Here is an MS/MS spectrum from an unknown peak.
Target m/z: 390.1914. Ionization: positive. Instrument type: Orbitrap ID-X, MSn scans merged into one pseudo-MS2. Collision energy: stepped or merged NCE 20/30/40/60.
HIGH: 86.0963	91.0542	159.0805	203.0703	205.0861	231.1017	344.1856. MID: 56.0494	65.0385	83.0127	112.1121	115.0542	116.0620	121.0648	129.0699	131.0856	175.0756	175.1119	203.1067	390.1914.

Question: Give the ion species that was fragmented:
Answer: [M+H]+
Question: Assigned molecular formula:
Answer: C21H27NO6
Question: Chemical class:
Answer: Organic acids and derivatives > Carboxylic acids and derivatives
Question: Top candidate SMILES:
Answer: CCc1cc(=O)oc2c(C)c(OC(C)C(=O)NC(CC(C)C)C(=O)O)ccc12
Question: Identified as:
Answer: EiM07-16861
